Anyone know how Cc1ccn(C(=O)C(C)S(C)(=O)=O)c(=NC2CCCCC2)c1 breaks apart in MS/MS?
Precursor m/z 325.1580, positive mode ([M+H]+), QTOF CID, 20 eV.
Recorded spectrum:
164.095 = 13 C9H12N2O+
191.155 = 5 C12H19N2+
243.080 = 100 C10H15N2O3S+
325.159 = 32 C16H25N2O3S+
